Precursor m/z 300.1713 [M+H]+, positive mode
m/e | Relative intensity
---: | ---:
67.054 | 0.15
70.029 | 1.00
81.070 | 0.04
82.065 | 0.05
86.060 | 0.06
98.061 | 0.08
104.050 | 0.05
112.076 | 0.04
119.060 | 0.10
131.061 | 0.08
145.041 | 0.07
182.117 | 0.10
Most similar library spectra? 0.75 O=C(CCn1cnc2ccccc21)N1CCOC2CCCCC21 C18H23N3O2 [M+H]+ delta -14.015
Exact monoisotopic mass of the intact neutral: 299.1634
Candidate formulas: C10H21N9S (-0.1 ppm), C17H21N3O2 (+2.2 ppm), C16H26ClNO2 (-4.0 ppm), C10H18FN9O (+7.3 ppm); 22 CHNOPSFCl formulas within 10 ppm
What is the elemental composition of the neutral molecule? C17H21N3O2
Q: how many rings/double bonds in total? 9
In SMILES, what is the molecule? O=C(CCn1cnc2ccccc21)N1CCOC(C2CC2)C1
Instrument: Bruker timsTOF Pro 2
Energy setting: 60 eV
Collision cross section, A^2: 176.0
